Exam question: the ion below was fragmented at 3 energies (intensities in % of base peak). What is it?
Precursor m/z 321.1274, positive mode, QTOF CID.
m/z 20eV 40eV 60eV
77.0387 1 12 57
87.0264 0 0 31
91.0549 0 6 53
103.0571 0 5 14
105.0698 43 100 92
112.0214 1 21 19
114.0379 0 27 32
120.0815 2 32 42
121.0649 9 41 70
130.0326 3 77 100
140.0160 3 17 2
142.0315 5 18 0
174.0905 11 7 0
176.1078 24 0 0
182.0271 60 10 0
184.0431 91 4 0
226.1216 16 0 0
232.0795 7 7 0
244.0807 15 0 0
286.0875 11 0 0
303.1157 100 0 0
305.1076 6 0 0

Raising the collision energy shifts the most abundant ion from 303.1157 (C16H19N2O2S+) to 130.0326 (C5H8NOS+).
ADDUCT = [M+H]+
FRAGMENTS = 303.1157 C16H19N2O2S+; 286.0875 C16H16NO2S+; 184.0431 C8H10NO2S+; 182.0271 C8H8NO2S+; 176.1078 C11H14NO+; 174.0905 C11H12NO+; 142.0315 C6H8NOS+; 140.0160 C6H6NOS+
FORMULA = C16H20N2O3S
NAME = 3-(4,5-dimethyl-2-oxo-2,3-dihydro-1,3-thiazol-3-yl)-N-{[3-(hydroxymethyl)phenyl]methyl}propanamide
SMILES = Cc1sc(=O)n(CCC(=O)NCc2cccc(CO)c2)c1C
